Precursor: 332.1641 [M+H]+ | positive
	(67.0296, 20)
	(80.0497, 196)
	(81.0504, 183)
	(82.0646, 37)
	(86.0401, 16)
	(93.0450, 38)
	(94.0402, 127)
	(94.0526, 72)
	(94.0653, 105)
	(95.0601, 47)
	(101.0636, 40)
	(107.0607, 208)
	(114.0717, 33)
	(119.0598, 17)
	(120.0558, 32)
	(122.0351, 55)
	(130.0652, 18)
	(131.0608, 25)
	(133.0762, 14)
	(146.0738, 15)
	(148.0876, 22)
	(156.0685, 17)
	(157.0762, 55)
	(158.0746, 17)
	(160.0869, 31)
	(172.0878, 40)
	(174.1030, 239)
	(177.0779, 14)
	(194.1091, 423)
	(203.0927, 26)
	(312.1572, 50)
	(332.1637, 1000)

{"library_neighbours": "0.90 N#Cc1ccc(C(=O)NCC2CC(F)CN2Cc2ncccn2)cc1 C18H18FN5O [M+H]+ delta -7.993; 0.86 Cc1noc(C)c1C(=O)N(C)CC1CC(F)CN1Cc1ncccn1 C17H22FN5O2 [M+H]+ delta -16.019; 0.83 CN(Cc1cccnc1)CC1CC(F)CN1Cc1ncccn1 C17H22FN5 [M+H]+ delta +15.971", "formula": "C15H18FN7O", "smiles": "Nc1nccnc1C(=O)NCC1CC(F)CN1Cc1ncccn1", "instrument": "Bruker timsTOF Pro 2", "collision_energy": "20/40/60 eV combined", "ccs": "172.5"}
